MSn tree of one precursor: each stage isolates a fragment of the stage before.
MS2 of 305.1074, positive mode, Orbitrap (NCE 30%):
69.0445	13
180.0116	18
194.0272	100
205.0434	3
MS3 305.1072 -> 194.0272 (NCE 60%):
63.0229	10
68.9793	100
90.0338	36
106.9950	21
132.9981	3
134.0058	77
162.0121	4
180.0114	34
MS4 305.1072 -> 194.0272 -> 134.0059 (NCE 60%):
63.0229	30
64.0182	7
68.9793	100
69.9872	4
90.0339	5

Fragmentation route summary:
C14H17N4O2S+ -(C5H9N3)-> C9H8NO2S+ -(C2H4O2)-> C7H4NS+
{"adduct": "[M+H]+", "formula": "C14H16N4O2S", "smiles": "COC(=O)c1cc2cc(CNCCn3ccnc3)sc2[nH]1"}
